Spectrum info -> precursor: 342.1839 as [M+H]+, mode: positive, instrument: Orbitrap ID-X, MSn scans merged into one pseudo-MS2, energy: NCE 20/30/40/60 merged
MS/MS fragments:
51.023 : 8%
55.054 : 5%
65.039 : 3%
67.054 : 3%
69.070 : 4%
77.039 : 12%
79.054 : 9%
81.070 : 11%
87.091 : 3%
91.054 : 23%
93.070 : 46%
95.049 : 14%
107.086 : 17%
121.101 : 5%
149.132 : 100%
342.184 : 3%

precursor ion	C16H28N3O3S+
formula	C16H27N3O3S
rdbe	5
groups	amide; sulfonamide; piperazine
name	4-(3-methyladamantane-1-carbonyl)piperazine-1-sulfonamide
smiles	CC12CC3CC(C1)CC(C(=O)N1CCN(S(N)(=O)=O)CC1)(C3)C2
